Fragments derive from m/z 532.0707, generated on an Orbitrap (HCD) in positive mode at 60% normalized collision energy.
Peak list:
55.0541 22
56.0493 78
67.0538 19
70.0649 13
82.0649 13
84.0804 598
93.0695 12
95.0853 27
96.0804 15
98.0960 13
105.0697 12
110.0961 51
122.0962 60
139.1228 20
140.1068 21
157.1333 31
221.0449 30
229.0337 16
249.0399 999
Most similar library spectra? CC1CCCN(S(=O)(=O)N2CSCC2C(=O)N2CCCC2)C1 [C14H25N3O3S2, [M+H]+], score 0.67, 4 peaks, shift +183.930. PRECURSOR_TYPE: [M+H]+. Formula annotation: C21H21F3IN3O2. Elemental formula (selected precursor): C21H22F3IN3O2+. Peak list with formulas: 249.0399 C13H6F3NO+, 84.0804 C5H10N+, 56.0493 C3H6N+. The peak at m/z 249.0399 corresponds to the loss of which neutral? C8H16IN2O. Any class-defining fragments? 84.0804 = tetrahydropyridinium (piperidine type). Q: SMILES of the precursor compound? O=C(c1ccc(F)c(F)c1Nc1ccc(I)cc1F)N1CC(O)(C2CCCCN2)C1. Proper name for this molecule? Cobimetinib.
